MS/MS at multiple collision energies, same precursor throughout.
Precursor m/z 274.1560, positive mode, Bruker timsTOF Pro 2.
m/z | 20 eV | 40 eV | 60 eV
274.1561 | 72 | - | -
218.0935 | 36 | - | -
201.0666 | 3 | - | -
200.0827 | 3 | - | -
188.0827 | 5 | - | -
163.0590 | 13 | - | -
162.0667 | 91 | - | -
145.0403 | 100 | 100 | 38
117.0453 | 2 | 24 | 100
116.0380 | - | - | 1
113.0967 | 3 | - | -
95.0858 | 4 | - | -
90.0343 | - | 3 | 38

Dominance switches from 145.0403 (C8H5N2O+) to 117.0453 (C7H5N2+) across the collision energy range.
ADDUCT: [M+H]+
FRAGMENTS: 218.0935 C11H12N3O2+, 162.0667 C8H8N3O+, 145.0403 C8H5N2O+, 117.0453 C7H5N2+
FORMULA: C15H19N3O2
SMILES: CC1(C)CC(NC(=O)c2cc3cccnc3[nH]2)CCO1
NAME: N-(2,2-dimethyloxan-4-yl)-1H-pyrrolo[2,3-b]pyridine-2-carboxamide
